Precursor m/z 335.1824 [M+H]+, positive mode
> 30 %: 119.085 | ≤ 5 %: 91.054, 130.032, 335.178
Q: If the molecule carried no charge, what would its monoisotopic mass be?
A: 334.1753
Q: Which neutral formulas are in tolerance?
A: C15H22N6O3 (-0.6 ppm), C15H27F5S (-0.7 ppm), C15H30N2O2S2 (+0.8 ppm), C12H26ClF3N4O (+1.2 ppm), C14H26F4O4 (-4.8 ppm); 17 CHNOPSFCl formulas within 5 ppm
Q: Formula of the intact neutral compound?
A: C15H22N6O3
Q: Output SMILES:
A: CN(C)c1nccnc1OC1CCCN(C(=O)N2CCNC2=O)C1
Q: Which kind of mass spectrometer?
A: Orbitrap ID-X
Q: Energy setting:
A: NCE 45%
